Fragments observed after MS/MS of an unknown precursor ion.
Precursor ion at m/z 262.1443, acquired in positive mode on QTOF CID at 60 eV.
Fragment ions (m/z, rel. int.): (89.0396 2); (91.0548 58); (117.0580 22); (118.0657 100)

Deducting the [M+H]+ adduct from the precursor gives 262.1443 - 1.0073 = 261.1370 Da.
Taking C15H19NO3 from the 9 candidates at 10 ppm (+2.0 ppm error, RDBE 7).
Breaking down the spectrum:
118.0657 C8H8N+, loss of C7H12O3
117.0580 C8H7N+, loss of C7H13O3
91.0548 C7H7+, loss of C8H13NO3; benzyl/tropylium
For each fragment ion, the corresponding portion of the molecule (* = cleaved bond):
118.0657 *C1CN(*)c2ccccc21
117.0580 *C1CN(*)c2ccccc21
The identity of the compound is CC(C)C(C)C(=O)N1CC(C(=O)O)c2ccccc21, formula C15H19NO3.
Stereo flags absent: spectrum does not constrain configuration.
